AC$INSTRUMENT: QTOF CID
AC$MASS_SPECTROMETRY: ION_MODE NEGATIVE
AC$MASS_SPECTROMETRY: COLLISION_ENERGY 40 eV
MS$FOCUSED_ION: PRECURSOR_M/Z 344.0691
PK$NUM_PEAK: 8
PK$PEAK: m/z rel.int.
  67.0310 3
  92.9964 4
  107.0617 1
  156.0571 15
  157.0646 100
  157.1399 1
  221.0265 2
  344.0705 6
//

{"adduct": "[M-H]-", "formula": "C14H14F3N3O2S", "rdbe": "8", "smiles": "O=S(=O)(CC1(C(F)(F)F)CC1)Nc1cccc(-n2ccnc2)c1", "name": "N-[3-(1H-imidazol-1-yl)phenyl]-1-[1-(trifluoromethyl)cyclopropyl]methanesulfonamide"}
